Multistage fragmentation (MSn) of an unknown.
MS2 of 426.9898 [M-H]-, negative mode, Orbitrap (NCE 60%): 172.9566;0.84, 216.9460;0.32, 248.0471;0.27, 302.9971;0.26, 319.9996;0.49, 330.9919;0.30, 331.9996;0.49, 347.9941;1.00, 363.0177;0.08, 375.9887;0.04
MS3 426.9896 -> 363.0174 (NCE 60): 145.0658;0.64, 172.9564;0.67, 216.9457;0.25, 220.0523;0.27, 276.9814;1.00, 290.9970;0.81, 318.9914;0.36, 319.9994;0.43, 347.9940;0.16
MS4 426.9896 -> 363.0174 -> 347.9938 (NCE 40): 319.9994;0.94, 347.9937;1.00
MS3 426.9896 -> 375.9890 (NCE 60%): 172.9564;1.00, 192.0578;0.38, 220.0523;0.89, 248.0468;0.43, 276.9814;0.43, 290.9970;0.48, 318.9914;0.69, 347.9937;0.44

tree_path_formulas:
C19H14Cl3O5- -(CHClO)-> C18H13Cl2O4- -(CH3)-> C17H10Cl2O4-
C19H14Cl3O5- -(CH4Cl)-> C18H10Cl2O5-
Give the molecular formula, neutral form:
C19H15Cl3O5
Proposed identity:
Ustin
Output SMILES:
CC=C(C)c1c(Cl)c(O)c(C)c2c1Oc1c(Cl)c(O)c(Cl)c(C)c1C(=O)O2
